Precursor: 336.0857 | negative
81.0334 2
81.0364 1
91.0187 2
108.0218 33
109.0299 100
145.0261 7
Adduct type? [M-H]-
Formulas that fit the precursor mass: C17H14F3NO3 (+1.2 ppm), C11H16FN3O8 (+2.5 ppm), C10H17F2N7S2 (-7.5 ppm), C11H23Cl2F2N3S (-8.3 ppm); 82 CHNOPSFCl formulas within 10 ppm
What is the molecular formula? C17H14F3NO3
Interpreted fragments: 145.0261 C7H4F3-, 109.0299 C6H5O2-, 108.0218 C6H4O2-
Hydrogen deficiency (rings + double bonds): 10
What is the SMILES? O=C(NCC1COc2ccccc2O1)c1ccc(C(F)(F)F)cc1
MS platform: Bruker timsTOF Pro 2
CE: 60 eV
CCS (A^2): 177.5
